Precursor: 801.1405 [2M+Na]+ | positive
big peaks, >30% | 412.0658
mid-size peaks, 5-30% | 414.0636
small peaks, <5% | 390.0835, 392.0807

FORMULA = C16H15ClF3N3O3
INSTRUMENT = Bruker timsTOF Pro 2
COLLISION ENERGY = 40 eV
CCS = 261.8
